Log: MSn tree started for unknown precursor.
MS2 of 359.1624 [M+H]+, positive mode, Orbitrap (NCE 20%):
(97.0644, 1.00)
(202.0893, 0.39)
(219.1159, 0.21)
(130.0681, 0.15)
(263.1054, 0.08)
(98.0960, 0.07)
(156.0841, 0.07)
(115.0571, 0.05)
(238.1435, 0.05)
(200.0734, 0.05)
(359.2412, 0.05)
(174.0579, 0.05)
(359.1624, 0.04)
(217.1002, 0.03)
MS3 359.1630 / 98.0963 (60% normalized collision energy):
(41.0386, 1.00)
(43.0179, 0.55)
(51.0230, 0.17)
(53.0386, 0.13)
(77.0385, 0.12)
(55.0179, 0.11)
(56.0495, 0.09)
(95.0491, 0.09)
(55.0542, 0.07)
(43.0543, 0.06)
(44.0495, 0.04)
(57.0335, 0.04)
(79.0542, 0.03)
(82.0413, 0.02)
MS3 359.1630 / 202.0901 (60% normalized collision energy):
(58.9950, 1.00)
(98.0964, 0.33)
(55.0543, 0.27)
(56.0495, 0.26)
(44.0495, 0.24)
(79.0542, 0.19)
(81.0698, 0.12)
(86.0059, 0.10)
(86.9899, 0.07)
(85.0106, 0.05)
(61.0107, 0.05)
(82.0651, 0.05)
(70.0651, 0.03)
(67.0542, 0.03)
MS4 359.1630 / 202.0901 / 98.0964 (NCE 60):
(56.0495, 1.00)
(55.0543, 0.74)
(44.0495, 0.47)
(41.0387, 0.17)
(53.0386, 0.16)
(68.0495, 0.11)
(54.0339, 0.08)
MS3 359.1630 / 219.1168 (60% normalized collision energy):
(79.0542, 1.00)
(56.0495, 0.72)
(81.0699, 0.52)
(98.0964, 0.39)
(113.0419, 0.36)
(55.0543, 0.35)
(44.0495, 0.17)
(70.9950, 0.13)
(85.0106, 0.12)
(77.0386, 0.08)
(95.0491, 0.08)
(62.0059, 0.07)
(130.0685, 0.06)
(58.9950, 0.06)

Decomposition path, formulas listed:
C16H27N2O5S+, minus C10H15NO5S gives C6H12N+
C16H27N2O5S+, minus C7H11NO3 gives C9H16NO2S+, minus C3H4O2S gives C6H12N+
C16H27N2O5S+, minus C7H8O3 gives C9H19N2O2S+
Formula	C16H26N2O5S
Name	Cilastatin
Smiles	CC1(C)CC1C(=O)NC(=CCCCCSCC(N)C(=O)O)C(=O)O
